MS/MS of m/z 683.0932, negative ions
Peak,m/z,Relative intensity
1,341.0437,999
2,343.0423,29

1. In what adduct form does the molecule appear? [2M-H]-
2. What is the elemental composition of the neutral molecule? C14H15FN2O3S2
3. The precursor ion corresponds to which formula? C28H29F2N4O6S4-
4. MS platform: Bruker timsTOF Pro 2
5. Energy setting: 20 eV
6. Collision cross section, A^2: 239.9
